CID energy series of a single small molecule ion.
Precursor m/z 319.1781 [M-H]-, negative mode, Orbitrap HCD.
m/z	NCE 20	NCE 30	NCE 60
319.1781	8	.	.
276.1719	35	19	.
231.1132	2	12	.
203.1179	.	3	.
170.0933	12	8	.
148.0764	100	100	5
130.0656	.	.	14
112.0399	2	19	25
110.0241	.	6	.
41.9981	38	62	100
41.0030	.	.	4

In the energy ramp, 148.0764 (C9H10NO-) starts as the base peak and 41.9981 (CNO-) ends as it.
FRAGMENTS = 276.1719 C15H22N3O2-; 231.1132 C13H15N2O2-; 170.0933 C7H12N3O2-; 148.0764 C9H10NO-; 130.0656 C9H8N-; 112.0399 C5H6NO2-; 41.9981 CNO-
FORMULA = C16H24N4O3
SMILES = CC(NC(=O)CNC(C)(C(N)=O)c1ccccc1)C(=O)N(C)C
